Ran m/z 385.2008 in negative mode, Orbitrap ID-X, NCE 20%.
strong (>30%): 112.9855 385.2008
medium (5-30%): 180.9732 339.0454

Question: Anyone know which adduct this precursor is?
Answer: [M+Cl]-
Question: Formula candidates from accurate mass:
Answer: C18H30N4O3 (-1.1 ppm), C17H34O7 (+2.7 ppm), C11H27FN10O2 (+3.3 ppm), C18H33ClF2N2 (+3.9 ppm); 10 CHNOPSFCl formulas within 5 ppm
Question: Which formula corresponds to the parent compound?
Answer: C18H30N4O3
Question: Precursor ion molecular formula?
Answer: C18H30ClN4O3-
